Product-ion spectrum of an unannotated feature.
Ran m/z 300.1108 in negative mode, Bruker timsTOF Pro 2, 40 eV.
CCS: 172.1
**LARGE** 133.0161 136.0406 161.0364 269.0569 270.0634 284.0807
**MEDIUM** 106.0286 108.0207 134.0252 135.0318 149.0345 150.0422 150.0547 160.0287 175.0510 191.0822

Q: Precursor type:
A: [M-H]-
Q: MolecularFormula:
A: C14H15N5O3
Q: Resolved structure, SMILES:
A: COc1ccc(CNc2nc(=O)c3cn[nH]c3[nH]2)cc1OC
